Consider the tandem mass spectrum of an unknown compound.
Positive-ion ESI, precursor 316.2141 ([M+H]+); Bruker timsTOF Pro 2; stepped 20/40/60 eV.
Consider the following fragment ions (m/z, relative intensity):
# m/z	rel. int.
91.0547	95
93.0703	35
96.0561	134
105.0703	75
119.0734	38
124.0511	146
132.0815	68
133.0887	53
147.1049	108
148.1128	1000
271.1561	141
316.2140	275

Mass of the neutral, [M+H]+ basis: 316.2141 - 1.0073 = 315.2068 Da
Candidates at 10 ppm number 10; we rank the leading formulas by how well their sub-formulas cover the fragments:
C17H25N5O +2.9 ppm, 100%
C14H26FN5O2 -0.7 ppm, 89%
C15H30N3O2P -2.3 ppm, 89%
C14H29N5OS -7.8 ppm, 89%
Looks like C17H25N5O is the answer: fragments fit, +2.9 ppm, RDBE 8.
Interpretation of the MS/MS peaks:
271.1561 C15H19N4O+, loss of dimethylamine or ethylamine (C2H7N)
148.1128 C10H14N+, loss of C7H12N4O
147.1049 C10H13N+, loss of C7H13N4O
133.0887 C9H11N+, loss of C8H15N4O
132.0815 C9H10N+, loss of C8H16N4O
124.0511 C5H6N3O+, loss of C12H20N2
105.0703 C8H9+, loss of C9H17N5O
96.0561 C4H6N3+, loss of C13H20N2O
91.0547 C7H7+, loss of C10H19N5O; benzyl/tropylium
Bond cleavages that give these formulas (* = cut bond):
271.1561 *Cc1ccc(CN(CC)C(=O)CCc2nnc[nH]2)cc1
148.1128 *Cc1ccc(CN(C)C)cc1
147.1049 *Cc1ccc(CN(C)C)cc1
133.0887 *c1ccc(CN(C)C)cc1
Formula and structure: C17H25N5O; CCN(Cc1ccc(CN(C)C)cc1)C(=O)CCc1nnc[nH]1
